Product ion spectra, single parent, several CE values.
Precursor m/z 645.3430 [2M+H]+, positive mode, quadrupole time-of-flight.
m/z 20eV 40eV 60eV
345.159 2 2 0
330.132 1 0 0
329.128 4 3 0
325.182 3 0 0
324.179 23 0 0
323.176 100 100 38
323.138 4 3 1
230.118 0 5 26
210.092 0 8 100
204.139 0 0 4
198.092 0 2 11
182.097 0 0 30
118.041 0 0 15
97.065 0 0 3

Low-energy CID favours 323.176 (C20H23N2O2+), whereas high-energy CID favours 210.092 (C14H12NO+).
Question: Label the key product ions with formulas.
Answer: 323.176 C20H23N2O2+; 230.118 C14H16NO2+; 210.092 C14H12NO+; 198.092 C13H12NO+; 182.097 C13H12N+
Question: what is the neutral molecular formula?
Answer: C20H22N2O2
Question: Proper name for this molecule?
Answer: 4-[(cyclopentylformamido)methyl]-N-phenylbenzamide
Question: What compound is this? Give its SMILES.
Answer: O=C(Nc1ccccc1)c1ccc(CNC(=O)C2CCCC2)cc1
